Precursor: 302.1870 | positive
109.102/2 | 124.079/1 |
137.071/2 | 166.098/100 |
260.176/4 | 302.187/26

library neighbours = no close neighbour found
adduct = [M+H]+
formula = C17H23N3O2
precursor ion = C17H24N3O2+
smiles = O=C1CC(c2noc(CC3CC4CCC3C4)n2)CN1C1CC1
instrument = Bruker timsTOF Pro 2
collision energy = 20 eV
ccs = 179.9
